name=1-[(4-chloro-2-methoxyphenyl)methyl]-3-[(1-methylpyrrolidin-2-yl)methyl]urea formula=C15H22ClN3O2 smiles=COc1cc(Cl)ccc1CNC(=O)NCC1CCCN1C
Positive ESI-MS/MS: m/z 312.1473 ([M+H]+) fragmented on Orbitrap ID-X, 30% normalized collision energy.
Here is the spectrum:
mz	int
98.096	0.46
115.123	0.38
141.102	1.00
155.026	0.05
312.148	0.02
